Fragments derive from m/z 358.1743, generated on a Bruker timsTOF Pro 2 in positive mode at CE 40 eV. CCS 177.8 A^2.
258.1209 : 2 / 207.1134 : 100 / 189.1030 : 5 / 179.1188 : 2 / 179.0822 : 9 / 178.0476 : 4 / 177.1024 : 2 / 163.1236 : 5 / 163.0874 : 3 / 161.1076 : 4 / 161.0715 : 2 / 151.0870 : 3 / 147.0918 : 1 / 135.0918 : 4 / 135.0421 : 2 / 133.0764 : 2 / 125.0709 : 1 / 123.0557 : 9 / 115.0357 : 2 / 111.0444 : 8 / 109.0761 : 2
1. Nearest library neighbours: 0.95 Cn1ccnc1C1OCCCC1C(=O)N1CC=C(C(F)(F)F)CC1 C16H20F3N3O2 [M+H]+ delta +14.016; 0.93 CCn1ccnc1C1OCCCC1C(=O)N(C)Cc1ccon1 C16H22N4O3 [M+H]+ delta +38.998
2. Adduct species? [M+H]+
3. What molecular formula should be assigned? C17H22F3N3O2
4. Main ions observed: 207.1134 C11H15N2O2+; 179.0822 C9H11N2O2+; 178.0476 C7H7F3NO+; 161.1076 C10H13N2+; 135.0918 C8H11N2+; 123.0557 C6H7N2O+; 111.0444 C6H7O2+
5. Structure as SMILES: CCn1ccnc1C1OCCCC1C(=O)N1CC=C(C(F)(F)F)CC1
